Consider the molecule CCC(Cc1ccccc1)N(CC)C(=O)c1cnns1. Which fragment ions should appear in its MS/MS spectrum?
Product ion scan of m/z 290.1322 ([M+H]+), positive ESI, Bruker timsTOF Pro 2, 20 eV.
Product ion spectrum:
91.0548 <100%>, 133.1020 <62%>, 158.0386 <5%>, 176.1433 <2%>, 204.1388 <15%>,
290.1332 <73%>
Collision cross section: 163.1
